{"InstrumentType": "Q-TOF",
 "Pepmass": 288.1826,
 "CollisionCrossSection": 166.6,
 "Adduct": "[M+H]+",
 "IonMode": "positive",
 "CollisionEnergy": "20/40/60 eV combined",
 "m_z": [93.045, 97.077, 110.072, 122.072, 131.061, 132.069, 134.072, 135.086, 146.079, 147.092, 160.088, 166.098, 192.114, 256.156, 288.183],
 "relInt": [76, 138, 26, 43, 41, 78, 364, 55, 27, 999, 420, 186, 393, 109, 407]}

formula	C15H21N5O
rdbe	8
groups	methoxy, aniline nitrogen, pyrrolidine, imidazole, pyrimidine
smiles	COC1CC(c2nc(C)c(C)[nH]2)N(c2nccc(C)n2)C1
name	2-[(2S,4R)-2-(4,5-dimethyl-1H-imidazol-2-yl)-4-methoxypyrrolidin-1-yl]-4-methylpyrimidine
